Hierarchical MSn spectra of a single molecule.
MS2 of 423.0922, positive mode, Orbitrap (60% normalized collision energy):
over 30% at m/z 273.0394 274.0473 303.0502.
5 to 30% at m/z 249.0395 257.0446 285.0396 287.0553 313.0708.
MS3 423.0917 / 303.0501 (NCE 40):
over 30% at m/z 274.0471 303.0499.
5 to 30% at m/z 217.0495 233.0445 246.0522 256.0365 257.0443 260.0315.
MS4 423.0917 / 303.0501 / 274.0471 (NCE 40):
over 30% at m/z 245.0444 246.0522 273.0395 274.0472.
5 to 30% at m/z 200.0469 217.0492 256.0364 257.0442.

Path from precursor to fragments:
C19H19O11+, minus C4H8O4 gives C15H11O7+, minus CHO gives C14H10O6+
adduct: [M+H]+
formula: C19H18O11
class: Organoheterocyclic compounds > Benzopyrans > 1-benzopyrans
smiles: c1(O)cc(O)c(C2OC(CO)C(O)C(O)C2O)c2oc3cc(O)c(O)cc3c(=O)c12
name: Isomangiferin
reported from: Iris domestica, Mangifera indica, among others
